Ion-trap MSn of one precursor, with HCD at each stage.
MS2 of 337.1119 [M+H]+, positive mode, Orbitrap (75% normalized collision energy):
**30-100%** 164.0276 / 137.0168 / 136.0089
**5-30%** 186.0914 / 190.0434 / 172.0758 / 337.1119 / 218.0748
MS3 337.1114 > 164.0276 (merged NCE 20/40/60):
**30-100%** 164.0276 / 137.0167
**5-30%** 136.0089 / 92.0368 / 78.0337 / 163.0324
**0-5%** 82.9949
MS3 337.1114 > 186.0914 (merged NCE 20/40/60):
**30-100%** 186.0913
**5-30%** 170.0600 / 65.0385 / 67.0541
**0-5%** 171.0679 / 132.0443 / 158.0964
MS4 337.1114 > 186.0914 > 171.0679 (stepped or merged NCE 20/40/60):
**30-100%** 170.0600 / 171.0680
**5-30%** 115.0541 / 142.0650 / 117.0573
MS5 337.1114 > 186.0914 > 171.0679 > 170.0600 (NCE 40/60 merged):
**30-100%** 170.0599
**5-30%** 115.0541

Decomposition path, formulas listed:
C18H17N4OS+ -(C11H11NO)-> C7H6N3S+
C18H17N4OS+ -(C6H5N3S)-> C12H12NO+ -(CH3)-> C11H9NO+ -(H)-> C11H8NO+
Formula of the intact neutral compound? C18H16N4OS. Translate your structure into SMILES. c1ccc2oc(C3CCCN(c4nc5cnccc5s4)C3)nc2c1.
